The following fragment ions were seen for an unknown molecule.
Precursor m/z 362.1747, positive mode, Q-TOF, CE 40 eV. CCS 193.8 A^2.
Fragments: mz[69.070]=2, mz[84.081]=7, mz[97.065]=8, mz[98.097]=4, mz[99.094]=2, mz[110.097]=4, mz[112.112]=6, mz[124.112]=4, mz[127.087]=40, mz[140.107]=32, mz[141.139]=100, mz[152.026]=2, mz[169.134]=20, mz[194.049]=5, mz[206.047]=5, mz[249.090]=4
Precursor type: [M+H]+. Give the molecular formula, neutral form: C18H24ClN5O. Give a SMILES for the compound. CCCC1(C)C(=O)NCCN1Cc1nnc(-c2ccc(Cl)cc2)n1C.
